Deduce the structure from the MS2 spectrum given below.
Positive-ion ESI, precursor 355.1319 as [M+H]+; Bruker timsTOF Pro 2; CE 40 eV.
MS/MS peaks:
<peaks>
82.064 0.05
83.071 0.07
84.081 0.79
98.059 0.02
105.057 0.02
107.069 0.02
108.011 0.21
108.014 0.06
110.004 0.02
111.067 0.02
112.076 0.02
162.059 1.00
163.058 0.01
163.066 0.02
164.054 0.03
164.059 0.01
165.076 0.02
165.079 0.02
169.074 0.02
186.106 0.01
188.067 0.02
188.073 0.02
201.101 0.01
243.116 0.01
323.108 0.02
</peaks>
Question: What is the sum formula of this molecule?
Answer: C16H22N2O5S
Question: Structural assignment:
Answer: COC(=O)c1cccc(NC(=O)C2CCN(S(C)(=O)=O)CC2)c1C
